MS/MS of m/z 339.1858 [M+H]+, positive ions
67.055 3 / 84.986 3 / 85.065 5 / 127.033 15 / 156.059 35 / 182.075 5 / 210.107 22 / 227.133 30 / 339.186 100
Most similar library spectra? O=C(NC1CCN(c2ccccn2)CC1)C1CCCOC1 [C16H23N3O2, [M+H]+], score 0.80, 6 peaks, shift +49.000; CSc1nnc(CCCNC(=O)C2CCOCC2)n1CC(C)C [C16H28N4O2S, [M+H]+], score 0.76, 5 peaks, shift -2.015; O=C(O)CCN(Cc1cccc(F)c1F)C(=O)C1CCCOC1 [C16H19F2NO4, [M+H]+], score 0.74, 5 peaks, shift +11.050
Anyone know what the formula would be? C16H26N4O2S
Functional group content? amide; piperidine
Give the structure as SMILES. CC(C)c1nnc(N2CCC(NC(=O)C3CCOCC3)CC2)s1
Instrument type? Bruker timsTOF Pro 2
CE: stepped 20/40/60 eV
CCS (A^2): 185.8
